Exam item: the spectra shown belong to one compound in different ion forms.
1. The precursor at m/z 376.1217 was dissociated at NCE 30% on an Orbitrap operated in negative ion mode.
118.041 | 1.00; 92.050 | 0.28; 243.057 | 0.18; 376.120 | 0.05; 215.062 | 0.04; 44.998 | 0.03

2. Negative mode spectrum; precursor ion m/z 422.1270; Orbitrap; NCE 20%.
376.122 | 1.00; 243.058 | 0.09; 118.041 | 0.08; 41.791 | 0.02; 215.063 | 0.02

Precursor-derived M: 377.1290 from 376.1217 as [M-H]-; 377.1288 from 422.1270 as [M+HCOO]-.
- Identify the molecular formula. C20H16FN5O2
- Fragment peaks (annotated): from the [M-H]- precursor, 215.062 C12H8FN2O-, 118.041 C6H4N3-
- Output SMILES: O=C(Cn1nnc2ccccc21)NCc1ccc(Oc2cccnc2)c(F)c1
